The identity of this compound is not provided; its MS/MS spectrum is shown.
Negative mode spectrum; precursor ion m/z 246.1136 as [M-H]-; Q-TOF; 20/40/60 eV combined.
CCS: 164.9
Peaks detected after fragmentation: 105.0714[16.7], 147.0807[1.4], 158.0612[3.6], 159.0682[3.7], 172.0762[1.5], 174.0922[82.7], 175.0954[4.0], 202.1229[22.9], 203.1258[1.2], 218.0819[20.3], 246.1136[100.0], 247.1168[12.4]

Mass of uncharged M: 247.1208. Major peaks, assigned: 218.0819 C12H12NO3-; 202.1229 C13H16NO-; 174.0922 C11H12NO-. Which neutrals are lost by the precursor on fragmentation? C2H4 (ethylene) to 218.0819; CO2 (carbon dioxide) to 202.1229. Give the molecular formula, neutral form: C14H17NO3. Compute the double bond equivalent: 7. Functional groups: carboxylic acid, amide, benzene ring. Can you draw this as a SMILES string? Cc1cccc(C(=O)NC2(C(=O)O)CCC2)c1C.
